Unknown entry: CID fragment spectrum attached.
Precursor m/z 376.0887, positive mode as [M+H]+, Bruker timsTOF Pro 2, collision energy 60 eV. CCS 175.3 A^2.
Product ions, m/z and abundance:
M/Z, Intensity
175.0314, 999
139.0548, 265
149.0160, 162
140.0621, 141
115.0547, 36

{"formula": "C18H18ClN3O2S", "smiles": "O=c1[nH]nc(SCc2cc(Cl)cc3ccccc23)n1CC1CCCO1", "name": "3-{[(3-chloronaphthalen-1-yl)methyl]sulfanyl}-4-[(oxolan-2-yl)methyl]-4,5-dihydro-1H-1,2,4-triazol-5-one"}
